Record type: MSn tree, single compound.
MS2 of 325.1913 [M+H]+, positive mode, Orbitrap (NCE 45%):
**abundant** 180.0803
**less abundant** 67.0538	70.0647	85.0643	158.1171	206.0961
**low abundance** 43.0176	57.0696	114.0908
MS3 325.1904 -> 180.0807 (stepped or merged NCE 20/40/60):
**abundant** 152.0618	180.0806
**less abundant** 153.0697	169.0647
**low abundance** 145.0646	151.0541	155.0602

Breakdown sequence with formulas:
C20H25N2O2+ -(C7H15NO2)-> C13H10N+
Q: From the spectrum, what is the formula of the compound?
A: C20H24N2O2
Q: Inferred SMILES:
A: OC(CNCC1CCCO1)Cn1c2ccccc2c2ccccc21
Q: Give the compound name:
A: 1-(9H-carbazol-9-yl)-3-[(tetrahydro-2-furanylmethyl)amino]-2-propanol
